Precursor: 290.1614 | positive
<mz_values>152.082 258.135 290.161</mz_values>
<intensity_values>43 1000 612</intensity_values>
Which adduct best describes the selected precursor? [M+H]+. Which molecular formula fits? C14H19N5O2. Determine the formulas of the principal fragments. 258.135 C13H16N5O+; 152.082 C7H10N3O+. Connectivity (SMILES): COc1cc(C)nc(N2CC(OC)(c3ccnn3C)C2)n1. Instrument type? Orbitrap ID-X. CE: NCE 20%.
